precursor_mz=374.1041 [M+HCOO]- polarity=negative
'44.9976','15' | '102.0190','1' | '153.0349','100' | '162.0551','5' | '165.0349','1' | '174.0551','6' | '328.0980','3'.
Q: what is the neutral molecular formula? C18H16FNO4. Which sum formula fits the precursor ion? C19H17FNO6-. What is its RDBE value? 11. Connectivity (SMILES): O=C(Cc1ccccc1)NCC(=O)OCC(=O)c1ccc(F)cc1. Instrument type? Orbitrap ID-X. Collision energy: 15% (normalized).
